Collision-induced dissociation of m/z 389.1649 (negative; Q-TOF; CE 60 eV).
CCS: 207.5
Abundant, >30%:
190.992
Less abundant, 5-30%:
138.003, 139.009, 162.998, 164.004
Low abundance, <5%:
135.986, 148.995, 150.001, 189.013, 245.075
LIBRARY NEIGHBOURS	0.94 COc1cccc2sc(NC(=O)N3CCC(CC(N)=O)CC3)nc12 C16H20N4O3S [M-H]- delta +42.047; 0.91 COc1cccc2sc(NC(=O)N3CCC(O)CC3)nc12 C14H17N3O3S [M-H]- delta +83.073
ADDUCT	[M-H]-
NEUTRAL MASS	390.1726
CANDIDATE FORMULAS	C17H28F2N4S2 (-0.4 ppm), C19H26N4O3S (-1.0 ppm), C12H32ClN6O2PS (-3.0 ppm), C16H27FN4O4S (-3.9 ppm), C15H28F2O9 (+5.2 ppm); 109 CHNOPSFCl formulas within 10 ppm
FORMULA	C19H26N4O3S
SMILES	COc1cccc2sc(NC(=O)N3CCC(CN4CCOCC4)CC3)nc12
